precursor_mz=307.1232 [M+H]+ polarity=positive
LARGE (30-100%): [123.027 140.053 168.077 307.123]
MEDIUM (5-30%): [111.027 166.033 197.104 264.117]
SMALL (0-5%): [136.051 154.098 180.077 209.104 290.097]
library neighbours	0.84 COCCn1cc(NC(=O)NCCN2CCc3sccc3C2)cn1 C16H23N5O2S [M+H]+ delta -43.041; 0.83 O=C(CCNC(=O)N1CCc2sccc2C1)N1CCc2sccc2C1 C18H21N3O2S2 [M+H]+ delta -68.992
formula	C14H18N4O2S
smiles	COCCn1ccc(NC(=O)N2CCc3sccc3C2)n1
name	N-[1-(2-methoxyethyl)-1H-pyrazol-3-yl]-4H,5H,6H,7H-thieno[3,2-c]pyridine-5-carboxamide
instrument	Bruker timsTOF Pro 2
collision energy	20 eV
ccs	174.5
